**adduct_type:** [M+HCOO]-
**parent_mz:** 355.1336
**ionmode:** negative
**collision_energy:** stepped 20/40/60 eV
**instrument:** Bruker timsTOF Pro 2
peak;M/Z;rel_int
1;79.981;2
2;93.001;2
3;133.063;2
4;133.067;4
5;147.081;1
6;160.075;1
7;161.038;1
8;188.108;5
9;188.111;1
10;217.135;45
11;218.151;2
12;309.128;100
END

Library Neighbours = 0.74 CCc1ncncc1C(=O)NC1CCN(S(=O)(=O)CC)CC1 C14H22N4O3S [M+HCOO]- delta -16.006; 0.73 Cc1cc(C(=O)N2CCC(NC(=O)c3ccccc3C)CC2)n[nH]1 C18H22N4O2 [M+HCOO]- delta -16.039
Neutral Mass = 310.1351
Candidate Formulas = C15H22N2O3S (+0.9 ppm), C15H20ClFN4 (-2.1 ppm), C12H20F6O2 (-4.4 ppm); 38 CHNOPSFCl formulas within 10 ppm
Formula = C15H22N2O3S
Precursor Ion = C16H23N2O5S-
Rdbe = 6
Smiles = CCS(=O)(=O)N1CCC(NC(=O)c2cccc(C)c2)CC1
